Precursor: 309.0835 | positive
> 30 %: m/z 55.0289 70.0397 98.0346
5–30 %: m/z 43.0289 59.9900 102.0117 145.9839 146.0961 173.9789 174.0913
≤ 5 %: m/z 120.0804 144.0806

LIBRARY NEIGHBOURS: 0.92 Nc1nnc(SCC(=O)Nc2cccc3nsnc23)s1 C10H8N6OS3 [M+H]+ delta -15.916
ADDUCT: [M+H]+
NEUTRAL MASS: 308.0766
CANDIDATE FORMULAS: C18H10F2N2O (+0.3 ppm), C13H16N4OS2 (-1.1 ppm), C12H15ClF6 (-1.4 ppm), C8H19F2N2O4PS (-2.9 ppm); 35 CHNOPSFCl formulas within 5 ppm
FORMULA: C13H16N4OS2
PRECURSOR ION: C13H17N4OS2+
FRAGMENTS: 174.0913 C11H12NO+; 173.9789 C4H4N3OS2+; 146.0961 C10H12N+; 145.9839 C3H4N3S2+; 144.0806 C10H10N+; 120.0804 C8H10N+; 102.0117 C2H4N3S+; 59.9900 CH2NS+
SMILES: CCc1cccc(C)c1NC(=O)CSc1nnc(N)s1
NAME: 2-[(5-amino-1,3,4-thiadiazol-2-yl)sulfanyl]-N-(2-ethyl-6-methylphenyl)acetamide
INSTRUMENT: Orbitrap ID-X
COLLISION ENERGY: NCE 60%
